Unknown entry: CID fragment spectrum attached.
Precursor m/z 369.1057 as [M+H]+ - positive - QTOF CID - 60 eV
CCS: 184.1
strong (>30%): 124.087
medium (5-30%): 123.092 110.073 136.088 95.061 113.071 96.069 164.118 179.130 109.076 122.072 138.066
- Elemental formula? C15H20N4O3S2
- Moieties: lactam; sulfonamide; thiophene; pyrazole
- Identify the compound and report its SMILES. Cc1ccc(S(=O)(=O)NC2CCCN(c3cc(C)nn3C)C2=O)s1
